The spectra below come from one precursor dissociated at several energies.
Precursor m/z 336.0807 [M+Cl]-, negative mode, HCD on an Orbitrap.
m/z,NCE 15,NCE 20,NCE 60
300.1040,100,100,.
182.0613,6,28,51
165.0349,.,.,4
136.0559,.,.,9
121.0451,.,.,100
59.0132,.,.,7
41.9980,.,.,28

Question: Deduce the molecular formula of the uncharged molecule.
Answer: C17H16FNO3
Question: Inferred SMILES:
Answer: O=C(O)CC(NC(=O)Cc1ccccc1)c1cccc(F)c1
